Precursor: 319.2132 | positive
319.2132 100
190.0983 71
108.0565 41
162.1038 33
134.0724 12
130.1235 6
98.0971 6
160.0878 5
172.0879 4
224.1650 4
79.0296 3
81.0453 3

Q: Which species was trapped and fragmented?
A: [M+H]+
Q: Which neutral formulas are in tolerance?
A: C10H26N10S (-1.1 ppm), C17H26N4O2 (+1.1 ppm), C15H31N2O3P (-4.1 ppm), C15H25F3N4 (+8.8 ppm), C17H31FO2S (+9.6 ppm); 14 CHNOPSFCl formulas within 10 ppm
Q: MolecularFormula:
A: C17H26N4O2
Q: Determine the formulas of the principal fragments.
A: 190.0983 C10H12N3O+; 162.1038 C9H12N3+; 108.0565 C5H6N3+
Q: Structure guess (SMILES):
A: COCC1CCN(C(=O)C2CCN(c3cnccn3)CC2)CC1
Q: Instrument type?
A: Bruker timsTOF Pro 2
Q: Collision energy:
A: 20/40/60 eV combined
Q: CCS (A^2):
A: 179.9
